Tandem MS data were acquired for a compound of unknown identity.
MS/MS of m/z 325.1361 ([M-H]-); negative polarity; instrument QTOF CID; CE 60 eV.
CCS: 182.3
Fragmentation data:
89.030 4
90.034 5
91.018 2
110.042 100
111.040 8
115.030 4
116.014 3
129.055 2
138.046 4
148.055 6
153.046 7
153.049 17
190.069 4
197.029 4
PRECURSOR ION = C19H18FN2O2-
FRAGMENTS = 190.069 C11H9FNO-; 138.046 C11H6-; 115.030 C7H3N2-; 110.042 C6H5FN-; 90.034 C6H4N-
FORMULA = C19H19FN2O2
SMILES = NC(=O)c1cc(NC(=O)C(Cc2ccccc2)C2CC2)ccc1F
NAME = 5-(2-cyclopropyl-3-phenylpropanamido)-2-fluorobenzamide
